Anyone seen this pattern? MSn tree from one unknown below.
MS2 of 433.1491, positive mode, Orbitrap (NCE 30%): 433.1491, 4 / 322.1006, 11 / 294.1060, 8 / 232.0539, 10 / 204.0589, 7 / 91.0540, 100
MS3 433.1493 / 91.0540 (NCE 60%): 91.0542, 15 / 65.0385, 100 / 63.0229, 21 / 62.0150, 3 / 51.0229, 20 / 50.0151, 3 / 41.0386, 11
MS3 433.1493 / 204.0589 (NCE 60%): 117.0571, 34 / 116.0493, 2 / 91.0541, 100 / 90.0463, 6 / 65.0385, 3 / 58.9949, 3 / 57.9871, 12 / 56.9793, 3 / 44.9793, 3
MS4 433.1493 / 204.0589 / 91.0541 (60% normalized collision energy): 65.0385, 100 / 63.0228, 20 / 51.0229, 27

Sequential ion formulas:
C24H22FN4OS+, minus C17H15FN4OS gives C7H7+
C24H22FN4OS+, minus C14H12FNO gives C10H10N3S+, minus C3H3N3S gives C7H7+
Q: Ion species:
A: [M+H]+
Q: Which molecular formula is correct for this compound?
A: C24H21FN4OS
Q: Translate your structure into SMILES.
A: c1cc(NC(=O)CSc2nnc(Cc3ccccc3)n2Cc2ccccc2)ccc1F
